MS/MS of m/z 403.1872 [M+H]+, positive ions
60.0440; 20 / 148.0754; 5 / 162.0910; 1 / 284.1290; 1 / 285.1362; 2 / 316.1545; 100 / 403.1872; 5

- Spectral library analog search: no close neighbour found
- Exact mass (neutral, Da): 402.1791
- Candidate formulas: C16H29F3N2O4S (-0.2 ppm), C21H26N2O6 (+2.1 ppm), C23H31O2PS (+4.2 ppm); 63 CHNOPSFCl formulas within 5 ppm
- Formula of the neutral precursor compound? C21H26N2O6
- Mass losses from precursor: C3H5NO2 (a serine residue) to 316.1545
- how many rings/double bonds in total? 10
- Class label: Phenylpropanoids and polyketides > Stilbenes
- What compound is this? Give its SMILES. O(C)c1c(OC)cc(C=Cc2ccc(OC)c(NC(=O)C(N)CO)c2)cc1OC
- Molecule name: Ombrabulin
- Instrument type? Orbitrap ID-X
- Collision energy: 20% (normalized)
